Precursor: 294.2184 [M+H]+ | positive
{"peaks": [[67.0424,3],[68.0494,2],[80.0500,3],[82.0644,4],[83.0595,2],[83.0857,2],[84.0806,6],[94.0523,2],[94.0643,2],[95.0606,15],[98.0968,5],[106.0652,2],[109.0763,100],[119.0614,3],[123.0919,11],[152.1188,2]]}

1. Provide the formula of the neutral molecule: C16H27N3O2
2. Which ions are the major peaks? 123.0919 C7H11N2+; 109.0763 C6H9N2+; 98.0968 C6H12N+; 95.0606 C5H7N2+; 84.0806 C5H10N+; 82.0644 C5H8N+
3. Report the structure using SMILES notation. Cn1ncc2c1CCCN(C(=O)CC(O)CC(C)(C)C)C2
4. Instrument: Bruker timsTOF Pro 2
5. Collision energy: 60 eV
6. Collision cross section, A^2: 171.1
